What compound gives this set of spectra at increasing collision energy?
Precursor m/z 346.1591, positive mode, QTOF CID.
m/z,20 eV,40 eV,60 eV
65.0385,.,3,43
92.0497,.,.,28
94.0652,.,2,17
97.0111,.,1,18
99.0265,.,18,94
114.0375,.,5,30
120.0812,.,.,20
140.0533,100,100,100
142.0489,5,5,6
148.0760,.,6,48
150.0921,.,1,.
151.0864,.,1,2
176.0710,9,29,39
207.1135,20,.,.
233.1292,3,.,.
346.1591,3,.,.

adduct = [M+H]+
formula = C18H23N3O2S
name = N-[1-(2,4-dimethyl-1,3-thiazol-5-yl)ethyl]-N-methyl-3-propanamidobenzamide
smiles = CCC(=O)Nc1cccc(C(=O)N(C)C(C)c2sc(C)nc2C)c1
